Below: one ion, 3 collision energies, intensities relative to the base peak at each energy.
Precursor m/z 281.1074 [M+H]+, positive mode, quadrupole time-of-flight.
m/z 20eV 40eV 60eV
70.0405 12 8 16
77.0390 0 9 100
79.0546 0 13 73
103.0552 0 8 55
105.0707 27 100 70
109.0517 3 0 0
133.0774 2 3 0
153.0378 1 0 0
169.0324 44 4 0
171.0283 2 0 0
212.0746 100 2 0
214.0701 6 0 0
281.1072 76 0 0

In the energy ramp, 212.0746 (C10H14NO2S+) starts as the base peak and 77.0390 (C6H5+) ends as it.
What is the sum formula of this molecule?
C12H16N4O2S
Enter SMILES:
C(Cn1cncn1)NS(=O)(=O)c1ccc(C)c(C)c1
